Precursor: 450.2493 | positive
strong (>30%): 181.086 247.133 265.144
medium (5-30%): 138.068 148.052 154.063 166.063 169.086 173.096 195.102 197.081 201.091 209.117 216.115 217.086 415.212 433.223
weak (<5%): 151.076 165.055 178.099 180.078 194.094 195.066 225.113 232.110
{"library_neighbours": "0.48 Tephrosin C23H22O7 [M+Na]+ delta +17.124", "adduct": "[M+NH4]+", "formula": "C24H32O7", "fragments": "265.144 C15H21O4+; 247.133 C15H19O3+; 181.086 C10H13O3+", "class": "Furanoid lignans / Tetrahydrofuran lignans", "np_class": "Shikimates and Phenylpropanoids; Lignans", "groups": "methoxy; benzene ring", "smiles": "COc1cc(C2OC(c3cc(OC)c(OC)c(OC)c3)C(C)C2C)cc(OC)c1OC", "name": "(2R,3R,4R,5R)-3,4-dimethyl-2,5-bis(3,4,5-trimethoxyphenyl)oxolane", "reported_from": "Virola surinamensis, Piper solmsianum and 2 more", "instrument": "Orbitrap ID-X", "collision_energy": "stepped or merged NCE 15/20/60"}
